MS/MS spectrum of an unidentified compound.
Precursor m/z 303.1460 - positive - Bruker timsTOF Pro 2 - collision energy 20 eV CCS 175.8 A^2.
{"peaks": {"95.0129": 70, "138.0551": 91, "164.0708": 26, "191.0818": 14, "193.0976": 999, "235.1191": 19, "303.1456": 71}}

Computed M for [M+H]+: 303.1460 - 1.0073 = 302.1387
The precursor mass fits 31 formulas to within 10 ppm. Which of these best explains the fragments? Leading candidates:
C15H18N4O3 +2.8 ppm, 100%
C10H19ClN8O +5.6 ppm, 100%
C9H19N8O2P +6.2 ppm, 100%
Tied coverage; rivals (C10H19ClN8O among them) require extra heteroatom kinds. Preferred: C15H18N4O3, +2.8 ppm, RDBE 9.
Assigned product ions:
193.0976 C10H13N2O2+, loss of C5H6N2O
138.0551 C7H8NO2+, loss of C8H11N3O
95.0129 C5H3O2+, loss of C10H16N4O
Bond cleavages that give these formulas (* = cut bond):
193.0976 *CN1CCN(C(=O)c2ccoc2)CC1
95.0129 *C(=O)c1ccoc1
Pretty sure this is 1-[(5-cyclopropyl-1,2,4-oxadiazol-3-yl)methyl]-4-(furan-3-carbonyl)piperazine, C15H18N4O3, SMILES O=C(c1ccoc1)N1CCN(Cc2noc(C3CC3)n2)CC1.
Other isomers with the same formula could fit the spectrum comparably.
